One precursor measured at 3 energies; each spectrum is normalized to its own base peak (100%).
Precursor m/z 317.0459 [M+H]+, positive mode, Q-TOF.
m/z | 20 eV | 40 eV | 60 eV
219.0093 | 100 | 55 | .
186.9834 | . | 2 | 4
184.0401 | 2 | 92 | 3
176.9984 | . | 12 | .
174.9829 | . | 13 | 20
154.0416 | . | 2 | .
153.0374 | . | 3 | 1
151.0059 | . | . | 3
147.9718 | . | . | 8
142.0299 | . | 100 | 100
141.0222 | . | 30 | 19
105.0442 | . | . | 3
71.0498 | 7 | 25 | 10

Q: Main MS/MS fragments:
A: 219.0093 C8H9Cl2N2O+; 184.0401 C11H6NO2+; 176.9984 C6H7Cl2N2+; 174.9829 C6H5Cl2N2+; 141.0222 C6H6ClN2+; 71.0498 C4H7O+
Q: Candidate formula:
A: C13H14Cl2N2O3
Q: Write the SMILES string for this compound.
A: c1c(NC(C)=O)cc(Cl)c(NC(=O)C2CCCO2)c1Cl
